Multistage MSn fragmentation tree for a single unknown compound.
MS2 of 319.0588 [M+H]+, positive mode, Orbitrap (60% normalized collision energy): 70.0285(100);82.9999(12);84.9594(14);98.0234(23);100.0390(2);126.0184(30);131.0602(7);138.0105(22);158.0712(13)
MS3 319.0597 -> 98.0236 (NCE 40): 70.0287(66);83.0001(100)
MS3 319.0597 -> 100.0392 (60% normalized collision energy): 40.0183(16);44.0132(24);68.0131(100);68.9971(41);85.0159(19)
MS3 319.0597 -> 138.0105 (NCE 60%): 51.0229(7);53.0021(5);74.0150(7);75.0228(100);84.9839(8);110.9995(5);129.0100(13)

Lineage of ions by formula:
C14H12ClN4O3+ -(C10H8ClN3O)-> C4H4NO2+
C14H12ClN4O3+ -(C10H6ClN3O)-> C4H6NO2+
Anyone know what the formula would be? C14H11ClN4O3. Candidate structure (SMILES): COc1cc(C(=O)Nc2cnn(-c3ccccc3Cl)c2)on1.
